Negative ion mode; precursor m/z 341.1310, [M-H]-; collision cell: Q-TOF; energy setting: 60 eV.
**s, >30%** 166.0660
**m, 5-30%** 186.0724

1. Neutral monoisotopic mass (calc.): 342.1380
2. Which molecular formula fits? C19H19FN2O3
3. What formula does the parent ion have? C19H18FN2O3-
4. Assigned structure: O=C(O)C1CCCN(C(=O)c2cc(C3CC3)nc3ccc(F)cc23)C1
